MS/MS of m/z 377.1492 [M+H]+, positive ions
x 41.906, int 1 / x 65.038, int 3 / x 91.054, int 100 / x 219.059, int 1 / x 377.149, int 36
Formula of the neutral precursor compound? C22H20N2O4
List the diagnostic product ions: 91.054 = benzyl/tropylium
Functional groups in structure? amide, ketone, benzene ring, pyridine
Tentative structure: CC(=O)c1cccc(NC(=O)c2cc(=O)c(OCc3ccccc3)cn2C)c1
Instrument: Orbitrap ID-X
Which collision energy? NCE 20/30/60 merged
